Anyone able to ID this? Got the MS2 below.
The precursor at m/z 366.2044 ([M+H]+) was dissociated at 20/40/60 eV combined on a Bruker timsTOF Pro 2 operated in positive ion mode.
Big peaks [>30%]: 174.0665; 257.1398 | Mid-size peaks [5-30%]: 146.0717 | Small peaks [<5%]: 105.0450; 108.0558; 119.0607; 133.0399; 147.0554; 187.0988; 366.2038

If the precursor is [M+H]+, then M = 366.2044 - 1.0073 = 365.1971 Da.
41 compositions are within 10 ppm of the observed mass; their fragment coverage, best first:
C16H24FN7O2 -1.2 ppm, 100%
C19H23N7O +2.0 ppm, 100%
C17H28N5O2P -2.6 ppm, 100%
C18H27N3O5 +5.6 ppm, 100%
Both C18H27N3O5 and C19H23N7O rationalize the MS/MS pattern to the same extent, and the correct formula is C19H23N7O (+2.0 ppm, RDBE 12).
Taking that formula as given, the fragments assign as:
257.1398 C14H17N4O+, loss of C5H7N3
174.0665 C9H8N3O+, loss of C10H16N4
146.0717 C8H8N3+, loss of C11H16N4O
108.0558 C5H6N3+, loss of C14H18N4O
Q: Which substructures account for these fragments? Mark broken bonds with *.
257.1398 *CC1CCCN1C(=O)c1cnc2cc(C)nn2c1C
174.0665 *C(=O)c1cnc2cc(C)nn2c1C
146.0717 *c1cnc2cc(C)nn2c1C
108.0558 *n1cc(C2CC2)nn1
The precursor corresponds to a C19H23N7O species with structure Cc1cc2ncc(C(=O)N3CCCC3Cn3cc(C4CC4)nn3)c(C)n2n1.
